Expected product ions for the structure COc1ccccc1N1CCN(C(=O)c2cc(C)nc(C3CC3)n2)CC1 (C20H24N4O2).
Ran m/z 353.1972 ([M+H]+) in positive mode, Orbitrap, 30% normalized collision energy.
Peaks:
133.0760, 4; 150.0913, 18; 177.1024, 2; 204.1132, 100; 230.1291, 24; 310.1553, 14; 335.1868, 15; 353.1972, 6
